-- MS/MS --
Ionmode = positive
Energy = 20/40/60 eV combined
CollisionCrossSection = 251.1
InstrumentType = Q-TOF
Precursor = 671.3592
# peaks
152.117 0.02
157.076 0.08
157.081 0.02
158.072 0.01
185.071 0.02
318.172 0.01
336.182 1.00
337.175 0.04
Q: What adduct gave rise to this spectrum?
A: [2M+H]+
Q: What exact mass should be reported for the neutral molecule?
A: 335.1746
Q: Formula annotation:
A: C19H21N5O
Q: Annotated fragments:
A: 336.182 C19H22N5O+, 157.076 C10H9N2+
Q: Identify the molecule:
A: N-(5-cyclopentyl-1H-pyrazol-3-yl)-2-[4-(1H-pyrazol-1-yl)phenyl]acetamide
Q: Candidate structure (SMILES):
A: O=C(Cc1ccc(-n2cccn2)cc1)Nc1cc(C2CCCC2)[nH]n1
